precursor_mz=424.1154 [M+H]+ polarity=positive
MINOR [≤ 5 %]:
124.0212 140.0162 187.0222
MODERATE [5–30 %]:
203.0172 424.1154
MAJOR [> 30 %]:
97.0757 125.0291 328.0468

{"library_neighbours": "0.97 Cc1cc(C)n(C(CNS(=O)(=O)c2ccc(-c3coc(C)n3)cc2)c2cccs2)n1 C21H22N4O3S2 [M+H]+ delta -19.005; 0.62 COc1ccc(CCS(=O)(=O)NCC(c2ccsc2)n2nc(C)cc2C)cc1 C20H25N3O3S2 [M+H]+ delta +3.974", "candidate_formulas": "C19H22FN3O3S2 (-1.3 ppm), C13H28Cl2N3O6P (-2.7 ppm), C12H27FN3O6PS2 (+4.3 ppm); 102 CHNOPSFCl formulas within 5 ppm", "formula": "C19H22FN3O3S2", "smiles": "c1(F)cc(S(=O)(=O)NCC(c2ccsc2)n2nc(C)cc2C)ccc1OCC", "instrument": "Orbitrap ID-X", "collision_energy": "NCE 20%"}
